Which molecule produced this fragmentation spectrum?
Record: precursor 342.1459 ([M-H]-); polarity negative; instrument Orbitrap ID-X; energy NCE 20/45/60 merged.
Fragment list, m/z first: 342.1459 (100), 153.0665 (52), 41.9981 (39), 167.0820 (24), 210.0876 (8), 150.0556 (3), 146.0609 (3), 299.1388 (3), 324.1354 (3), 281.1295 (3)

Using [M-H]-, the arithmetic 342.1459 + 1.0073 gives 343.1532 Da for M.
Within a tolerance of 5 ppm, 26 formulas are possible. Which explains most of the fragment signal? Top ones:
C18H21N3O4 -0.1 ppm, 100%
C11H21N9O2S -2.1 ppm, 100%
C13H22ClN7O2 +2.4 ppm, 96%
C12H22N7O3P +2.9 ppm, 96%
C15H22FN3O5 -3.4 ppm, 98%
Fragment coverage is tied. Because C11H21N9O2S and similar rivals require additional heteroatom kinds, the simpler C18H21N3O4 is chosen (-0.1 ppm; RDBE 10).
Which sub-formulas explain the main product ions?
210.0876 C9H12N3O3-, loss of C9H8O
167.0820 C8H11N2O2-, loss of C10H9NO2
153.0665 C7H9N2O2-, loss of C11H11NO2
150.0556 C8H8NO2-, loss of C10H12N2O2
41.9981 CNO-, loss of C17H20N2O3; cyanate
Assign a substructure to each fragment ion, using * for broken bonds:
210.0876 *NC(=O)CN1C(=O)NC2(CCCC2)C1=O
167.0820 *CN1C(=O)NC2(CCCC2)C1=O
153.0665 *N1C(=O)NC2(CCCC2)C1=O
Result: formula C18H21N3O4, SMILES O=C(CN1C(=O)NC2(CCCC2)C1=O)NC1c2ccccc2CC1O
